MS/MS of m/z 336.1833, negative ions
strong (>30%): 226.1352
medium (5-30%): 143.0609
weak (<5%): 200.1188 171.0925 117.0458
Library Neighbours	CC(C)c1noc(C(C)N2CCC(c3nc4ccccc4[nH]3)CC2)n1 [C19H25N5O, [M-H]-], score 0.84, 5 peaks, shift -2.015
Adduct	[M-H]-
Neutral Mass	337.1903
Candidate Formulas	C19H23N5O (+0.9 ppm), C16H24FN5O2 (-2.5 ppm), C19H28FNOS (+8.9 ppm); 24 CHNOPSFCl formulas within 10 ppm
Formula	C19H23N5O
Fragments	226.1352 C14H16N3-, 200.1188 C12H14N3-, 171.0925 C11H11N2-, 143.0609 C9H7N2-
Name	2-{1-[1-(3-cyclopropyl-1,2,4-oxadiazol-5-yl)ethyl]piperidin-3-yl}-1H-1,3-benzodiazole
Smiles	CC(c1nc(C2CC2)no1)N1CCCC(c2nc3ccccc3[nH]2)C1
Instrument	Bruker timsTOF Pro 2
Collision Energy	40 eV
Ccs	192.4
